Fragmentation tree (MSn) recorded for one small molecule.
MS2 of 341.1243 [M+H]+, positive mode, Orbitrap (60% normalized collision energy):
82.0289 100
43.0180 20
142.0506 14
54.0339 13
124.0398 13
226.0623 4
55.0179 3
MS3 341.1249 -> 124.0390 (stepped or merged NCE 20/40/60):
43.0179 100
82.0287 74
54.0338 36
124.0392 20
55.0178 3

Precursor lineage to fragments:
C17H17N4O4+ -(C11H11N3O2)-> C6H6NO2+
FORMULA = C17H16N4O4
SMILES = Cc1noc(C)c1C(=O)Nc1cccc(-n2ncc(C(=O)O)c2C)c1
